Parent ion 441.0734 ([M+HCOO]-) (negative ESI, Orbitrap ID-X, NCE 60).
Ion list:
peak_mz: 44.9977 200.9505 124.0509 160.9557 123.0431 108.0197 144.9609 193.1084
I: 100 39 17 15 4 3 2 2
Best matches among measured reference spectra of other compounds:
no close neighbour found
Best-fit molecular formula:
C17H18Cl2N4O3
Identify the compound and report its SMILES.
CC(=O)Nc1cnn(C2CCN(C(=O)COc3ccc(Cl)cc3Cl)C2)c1
